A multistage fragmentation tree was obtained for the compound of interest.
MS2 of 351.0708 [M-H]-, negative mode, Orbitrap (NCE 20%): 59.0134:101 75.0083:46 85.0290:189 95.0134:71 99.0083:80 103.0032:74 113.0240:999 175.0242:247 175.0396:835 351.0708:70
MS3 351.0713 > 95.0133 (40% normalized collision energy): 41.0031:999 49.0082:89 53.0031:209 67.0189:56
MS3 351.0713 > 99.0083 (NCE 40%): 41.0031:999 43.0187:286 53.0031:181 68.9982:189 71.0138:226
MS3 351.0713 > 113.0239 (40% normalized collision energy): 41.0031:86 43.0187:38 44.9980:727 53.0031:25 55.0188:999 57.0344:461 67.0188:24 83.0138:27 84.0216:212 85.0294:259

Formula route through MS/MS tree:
C16H15O9- -(C11H12O7)-> C5H3O2-
C16H15O9- -(C12H12O6)-> C4H3O3-
C16H15O9- -(C11H10O6)-> C5H5O3-
Formula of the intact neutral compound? C16H16O9. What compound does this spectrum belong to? 4-Methylumbelliferylglucuronide. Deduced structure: O=C(O)C1OC(Oc2ccc3c(C)cc(=O)oc3c2)C(O)C(O)C1O.
